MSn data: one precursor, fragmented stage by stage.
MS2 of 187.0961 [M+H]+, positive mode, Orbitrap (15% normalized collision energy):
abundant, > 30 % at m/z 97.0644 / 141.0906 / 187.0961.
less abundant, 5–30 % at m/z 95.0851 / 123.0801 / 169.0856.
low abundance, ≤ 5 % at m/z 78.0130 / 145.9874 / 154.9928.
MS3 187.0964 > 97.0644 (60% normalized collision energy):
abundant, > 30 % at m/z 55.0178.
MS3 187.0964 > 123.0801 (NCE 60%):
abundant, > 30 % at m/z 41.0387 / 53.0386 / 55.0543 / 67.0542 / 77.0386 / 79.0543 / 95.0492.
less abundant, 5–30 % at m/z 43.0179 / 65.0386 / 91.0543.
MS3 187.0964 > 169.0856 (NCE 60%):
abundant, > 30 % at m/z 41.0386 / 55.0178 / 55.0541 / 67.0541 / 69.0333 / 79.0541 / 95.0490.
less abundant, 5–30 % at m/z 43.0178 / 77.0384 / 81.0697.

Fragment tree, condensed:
C9H15O4+ -(C3H6O3)-> C6H9O+
C9H15O4+ -(CH4O3)-> C8H11O+
C9H15O4+ -(H2O)-> C9H13O3+
Elemental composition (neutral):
C9H14O4
Proposed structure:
C1(C2CCC(C(=O)O)O2)CCCO1
